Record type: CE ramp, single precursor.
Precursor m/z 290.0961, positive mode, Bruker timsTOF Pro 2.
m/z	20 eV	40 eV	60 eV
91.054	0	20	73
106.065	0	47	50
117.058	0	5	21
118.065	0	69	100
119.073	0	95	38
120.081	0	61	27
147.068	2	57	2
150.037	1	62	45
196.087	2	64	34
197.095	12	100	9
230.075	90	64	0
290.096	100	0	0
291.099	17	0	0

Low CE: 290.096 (C14H16N3O2S+) most intense. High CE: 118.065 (C8H8N+) most intense.
Question: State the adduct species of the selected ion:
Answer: [M+H]+
Question: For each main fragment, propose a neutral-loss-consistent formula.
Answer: 230.075 C12H12N3S+; 150.037 C8H8NS+; 147.068 C9H9NO+; 120.081 C8H10N+; 119.073 C8H9N+; 118.065 C8H8N+; 117.058 C8H7N+; 106.065 C7H8N+
Question: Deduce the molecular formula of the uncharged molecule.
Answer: C14H15N3O2S
Question: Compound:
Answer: 2-methoxy-N-[2-methyl-4-(pyrimidin-2-ylsulfanyl)phenyl]acetamide
Question: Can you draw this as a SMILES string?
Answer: COCC(=O)Nc1ccc(Sc2ncccn2)cc1C
